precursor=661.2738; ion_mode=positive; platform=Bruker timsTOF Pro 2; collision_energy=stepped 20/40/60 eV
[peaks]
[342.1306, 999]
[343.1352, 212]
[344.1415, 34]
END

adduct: [2M+Na]+
formula: C17H21NO5
fragments: 342.1306 C17H21NNaO5+
